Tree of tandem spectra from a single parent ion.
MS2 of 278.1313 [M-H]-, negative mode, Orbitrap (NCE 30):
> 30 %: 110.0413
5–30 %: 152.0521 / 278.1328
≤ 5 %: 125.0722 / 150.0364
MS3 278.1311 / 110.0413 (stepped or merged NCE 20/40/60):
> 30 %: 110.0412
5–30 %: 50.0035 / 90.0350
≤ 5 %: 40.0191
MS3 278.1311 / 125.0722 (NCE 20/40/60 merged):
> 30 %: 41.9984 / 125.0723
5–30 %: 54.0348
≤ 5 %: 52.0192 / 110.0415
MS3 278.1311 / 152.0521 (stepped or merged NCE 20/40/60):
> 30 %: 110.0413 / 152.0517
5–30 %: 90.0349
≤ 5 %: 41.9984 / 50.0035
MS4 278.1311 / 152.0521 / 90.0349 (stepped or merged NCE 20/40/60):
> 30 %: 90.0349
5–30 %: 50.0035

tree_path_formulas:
C14H17FN3O2-, minus C8H12N2O2 gives C6H5FN-
C14H17FN3O2-, minus C8H8FNO gives C6H9N2O-
C14H17FN3O2-, minus C6H10N2O gives C8H7FNO-, minus C2H3FO gives C6H4N-
Which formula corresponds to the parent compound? C14H18FN3O2
Propose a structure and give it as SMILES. Fc1cccc(NC(=O)CN2CCNC(=O)C2CC)c1
